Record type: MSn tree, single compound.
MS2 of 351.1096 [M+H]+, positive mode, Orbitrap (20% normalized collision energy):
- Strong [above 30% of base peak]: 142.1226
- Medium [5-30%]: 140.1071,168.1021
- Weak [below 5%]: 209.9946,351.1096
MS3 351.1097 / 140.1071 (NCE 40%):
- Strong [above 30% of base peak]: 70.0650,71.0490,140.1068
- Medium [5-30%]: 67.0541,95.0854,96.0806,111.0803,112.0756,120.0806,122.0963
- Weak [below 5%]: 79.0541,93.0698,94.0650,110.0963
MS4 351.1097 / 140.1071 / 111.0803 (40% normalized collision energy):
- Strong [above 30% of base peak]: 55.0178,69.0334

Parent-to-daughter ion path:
C13H18F3N4O2S+, minus C5H4F3N3OS gives C8H14NO+, minus CH3N gives C7H11O+
Molecular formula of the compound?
C13H17F3N4O2S
Assigned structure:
O=C(Nc1nnc(CC(F)(F)F)s1)N1CCCC1C1CCCO1
